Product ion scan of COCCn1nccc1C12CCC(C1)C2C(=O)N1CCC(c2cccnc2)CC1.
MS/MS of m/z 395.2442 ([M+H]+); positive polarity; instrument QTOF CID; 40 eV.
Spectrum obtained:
# peak_mz, RA
233.1298, 100
163.1240, 73
201.1036, 47
395.2448, 27
191.1186, 27
205.1351, 20
159.0923, 15
173.1081, 13
363.2189, 13
175.0875, 12
133.0768, 9
146.0972, 7
147.0922, 5
119.0613, 5
157.0772, 5
203.1186, 4
107.0610, 4
189.1037, 3
109.0771, 3
158.0826, 3
Collision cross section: 187.8
